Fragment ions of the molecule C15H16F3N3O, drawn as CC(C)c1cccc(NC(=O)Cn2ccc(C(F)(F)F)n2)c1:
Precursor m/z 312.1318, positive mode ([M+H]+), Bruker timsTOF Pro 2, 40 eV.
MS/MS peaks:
mz	rel. int.	assignment
99.036	30
101.021	88
106.066	66
133.089	34	C9H11N+
134.060	24	C8H8NO+
136.113	31
148.113	125
149.033	999	C5H4F3N2+
Collision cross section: 174.0
